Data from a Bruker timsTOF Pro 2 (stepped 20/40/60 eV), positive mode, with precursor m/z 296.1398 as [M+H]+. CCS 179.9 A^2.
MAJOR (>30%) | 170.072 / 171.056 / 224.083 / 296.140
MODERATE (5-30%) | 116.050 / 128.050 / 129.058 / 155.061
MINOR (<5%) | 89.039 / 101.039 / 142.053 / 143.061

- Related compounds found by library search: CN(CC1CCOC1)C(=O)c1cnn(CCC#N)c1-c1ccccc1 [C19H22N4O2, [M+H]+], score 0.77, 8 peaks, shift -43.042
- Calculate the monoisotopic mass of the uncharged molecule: 295.1321
- Candidate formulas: C9H19ClFN7O (+0.5 ppm), C8H19FN7O2P (+1.1 ppm), C17H17N3O2 (+1.5 ppm), C9H18F5N3O2 (+2.1 ppm), C15H16F3N3 (+9.8 ppm); 24 CHNOPSFCl formulas within 10 ppm
- What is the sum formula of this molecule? C17H17N3O2
- Peak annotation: 224.083 C13H10N3O+, 170.072 C10H8N3+, 129.058 C9H7N+, 128.050 C9H6N+
- Annotated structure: CCOC1CC(c2nc(-c3ccc4ncccc4c3)no2)C1
